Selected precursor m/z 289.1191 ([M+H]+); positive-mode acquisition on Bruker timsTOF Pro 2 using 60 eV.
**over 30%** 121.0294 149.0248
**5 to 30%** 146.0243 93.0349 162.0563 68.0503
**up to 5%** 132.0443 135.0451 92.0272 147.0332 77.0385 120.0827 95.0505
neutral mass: 288.1110
candidate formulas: C11H23F2O2PS (-2.2 ppm), C15H16N2O4 (+2.8 ppm), C14H21ClO4 (-3.5 ppm), C10H17ClN6O2 (+5.8 ppm); 38 CHNOPSFCl formulas within 10 ppm
formula: C15H16N2O4
smiles: Cc1noc(C)c1CN(C)C(=O)c1ccc2c(c1)OCO2
